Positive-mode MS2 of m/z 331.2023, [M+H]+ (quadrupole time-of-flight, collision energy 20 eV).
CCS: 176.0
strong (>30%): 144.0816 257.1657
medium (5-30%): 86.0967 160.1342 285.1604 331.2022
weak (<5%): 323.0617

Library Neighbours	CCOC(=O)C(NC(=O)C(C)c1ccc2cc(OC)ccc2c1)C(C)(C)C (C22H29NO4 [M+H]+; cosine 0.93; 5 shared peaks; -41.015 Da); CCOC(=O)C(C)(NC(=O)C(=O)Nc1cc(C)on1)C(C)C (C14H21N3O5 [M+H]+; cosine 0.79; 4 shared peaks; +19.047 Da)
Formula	C19H26N2O3
Smiles	CCOC(=O)C(NC(=O)Cc1c[nH]c2cccc(C)c12)C(C)(C)C
